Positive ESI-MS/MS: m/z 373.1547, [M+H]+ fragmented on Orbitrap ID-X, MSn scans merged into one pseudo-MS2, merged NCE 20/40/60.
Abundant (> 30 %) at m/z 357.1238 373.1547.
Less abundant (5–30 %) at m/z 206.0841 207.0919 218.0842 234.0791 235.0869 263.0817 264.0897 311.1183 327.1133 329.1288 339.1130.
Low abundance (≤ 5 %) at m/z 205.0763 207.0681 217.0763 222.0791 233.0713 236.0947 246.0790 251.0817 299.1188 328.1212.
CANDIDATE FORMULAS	C23H20N2O3 (+0.1 ppm), C12H25FN4O6S (-1.2 ppm), C10H19F3N8O4 (-1.9 ppm), C10H22ClF5N6O (+2.8 ppm), C18H20F4N2O2 (+3.6 ppm); 50 CHNOPSFCl formulas within 5 ppm
FORMULA	C23H20N2O3
PRECURSOR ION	C23H21N2O3+
FRAGMENTS	357.1238 C22H17N2O3+, 329.1288 C21H17N2O2+, 235.0869 C15H11N2O+
SMILES	COc1cc2nccc(Nc3cccc(Oc4ccccc4)c3)c2cc1OC
